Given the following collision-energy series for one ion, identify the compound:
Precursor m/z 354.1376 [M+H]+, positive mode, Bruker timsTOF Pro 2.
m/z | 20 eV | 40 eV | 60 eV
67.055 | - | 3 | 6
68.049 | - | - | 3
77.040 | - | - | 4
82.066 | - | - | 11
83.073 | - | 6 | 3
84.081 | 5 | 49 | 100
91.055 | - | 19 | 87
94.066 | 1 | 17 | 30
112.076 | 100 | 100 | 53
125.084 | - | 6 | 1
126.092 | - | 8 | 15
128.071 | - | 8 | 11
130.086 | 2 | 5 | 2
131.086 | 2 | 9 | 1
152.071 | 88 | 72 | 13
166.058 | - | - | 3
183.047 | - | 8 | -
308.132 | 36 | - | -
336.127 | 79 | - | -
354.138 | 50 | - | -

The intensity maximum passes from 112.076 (C6H10NO+) at low energy to 84.081 (C5H10N+) at high energy.
fragments	336.127 C17H22NO4S+; 308.132 C16H22NO3S+; 152.071 C8H10NO2+; 128.071 C6H10NO2+; 126.092 C7H12NO+; 112.076 C6H10NO+; 94.066 C6H8N+; 91.055 C7H7+
formula	C17H23NO5S
smiles	O=C(O)C1CCCN(C(=O)CS(=O)(=O)CCCc2ccccc2)C1
name	1-[2-(3-phenylpropanesulfonyl)acetyl]piperidine-3-carboxylic acid
